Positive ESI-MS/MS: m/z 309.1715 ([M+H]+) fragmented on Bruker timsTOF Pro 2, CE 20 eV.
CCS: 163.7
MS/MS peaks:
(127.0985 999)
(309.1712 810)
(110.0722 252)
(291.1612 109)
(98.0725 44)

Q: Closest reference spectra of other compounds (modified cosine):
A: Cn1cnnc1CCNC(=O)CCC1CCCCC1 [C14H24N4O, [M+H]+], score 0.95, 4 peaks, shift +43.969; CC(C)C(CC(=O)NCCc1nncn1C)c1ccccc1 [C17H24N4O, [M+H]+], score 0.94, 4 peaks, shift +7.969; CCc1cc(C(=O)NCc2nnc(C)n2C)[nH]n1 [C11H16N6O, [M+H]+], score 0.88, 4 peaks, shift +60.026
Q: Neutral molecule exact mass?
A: 308.1637
Q: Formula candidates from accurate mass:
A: C15H29FOS2 (-0.5 ppm), C18H20N4O (+1.7 ppm), C11H17FN10 (+6.7 ppm); 24 CHNOPSFCl formulas within 10 ppm
Q: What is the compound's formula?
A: C18H20N4O
Q: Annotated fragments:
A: 291.1612 C18H19N4+; 127.0985 C5H11N4+; 110.0722 C5H8N3+; 98.0725 C4H8N3+
Q: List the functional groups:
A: amide, benzene ring
Q: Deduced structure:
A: Cn1cnnc1CCNC(=O)CCc1ccc2ccccc2c1
